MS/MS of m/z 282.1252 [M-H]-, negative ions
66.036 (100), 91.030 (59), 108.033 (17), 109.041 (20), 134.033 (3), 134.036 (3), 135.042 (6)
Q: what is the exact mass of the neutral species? 283.1321
Formula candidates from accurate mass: C8H19ClFN7O (+0.4 ppm), C7H19FN7O2P (+1.0 ppm), C16H17N3O2 (+1.4 ppm), C11H20F3N3S (-1.9 ppm), C9H22FN5S2 (+8.5 ppm); 21 CHNOPSFCl formulas within 10 ppm
Determine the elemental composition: C16H17N3O2
Determine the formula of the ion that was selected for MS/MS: C16H16N3O2-
Which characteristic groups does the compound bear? amide; benzene ring
Which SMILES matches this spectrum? NC(=O)c1cc(C(=O)NC2CCCc3ccccc32)c[nH]1
MS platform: Bruker timsTOF Pro 2
Collision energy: 60 eV
Collision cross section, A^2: 175.8
